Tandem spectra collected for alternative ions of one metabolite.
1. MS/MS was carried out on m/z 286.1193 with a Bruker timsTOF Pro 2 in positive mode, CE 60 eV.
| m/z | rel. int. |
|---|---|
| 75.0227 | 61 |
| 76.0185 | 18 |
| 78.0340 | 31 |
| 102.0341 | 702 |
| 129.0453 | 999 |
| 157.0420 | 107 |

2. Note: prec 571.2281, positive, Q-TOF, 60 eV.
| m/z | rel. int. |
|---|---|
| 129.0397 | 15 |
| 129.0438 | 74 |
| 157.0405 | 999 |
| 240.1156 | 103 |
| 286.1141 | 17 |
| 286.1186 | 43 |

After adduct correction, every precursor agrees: 285.1120 from 286.1193 as [M+H]+, 285.1104 from 571.2281 as [2M+H]+.
Formula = C15H15N3O3
Fragments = from the [M+H]+ precursor, 129.0453 C8H5N2+
Smiles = CC1(C(=O)O)CCN(C(=O)c2ccc3nccnc3c2)C1
